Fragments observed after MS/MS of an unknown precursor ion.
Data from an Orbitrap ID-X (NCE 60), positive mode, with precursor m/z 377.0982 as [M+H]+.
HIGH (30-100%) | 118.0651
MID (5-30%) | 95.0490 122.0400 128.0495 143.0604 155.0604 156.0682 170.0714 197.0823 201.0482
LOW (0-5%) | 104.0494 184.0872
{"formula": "C19H13FN6S", "smiles": "Cc1c(-c2nn3c(-c4cccc(F)c4)nnc3s2)cnn1-c1ccccc1"}
